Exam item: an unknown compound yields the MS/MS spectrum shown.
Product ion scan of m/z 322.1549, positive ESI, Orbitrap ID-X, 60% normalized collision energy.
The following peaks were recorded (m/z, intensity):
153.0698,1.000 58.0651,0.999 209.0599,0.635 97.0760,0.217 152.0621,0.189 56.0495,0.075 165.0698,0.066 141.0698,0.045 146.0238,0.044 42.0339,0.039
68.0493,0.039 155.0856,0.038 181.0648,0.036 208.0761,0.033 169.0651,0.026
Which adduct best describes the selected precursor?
[M+H]+
Write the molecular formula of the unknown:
C19H19N3O2
Report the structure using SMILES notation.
n1c(CC(C)NC)noc1-c1oc2c(ccc3ccccc32)c1C
